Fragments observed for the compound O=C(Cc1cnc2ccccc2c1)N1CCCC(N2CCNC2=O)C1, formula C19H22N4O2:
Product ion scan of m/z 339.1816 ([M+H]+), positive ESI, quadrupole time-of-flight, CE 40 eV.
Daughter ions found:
- mid (5–30 %): 339.182 [C19H23N4O2+],153.103 [C8H13N2O+],144.081 [C10H10N+],253.134 [C16H17N2O+]
- high (> 30 %): 84.081 [C5H10N+],170.061 [C11H8NO+],142.066 [C10H8N+],170.129 [C8H16N3O+]
Ion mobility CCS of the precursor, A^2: 177.0
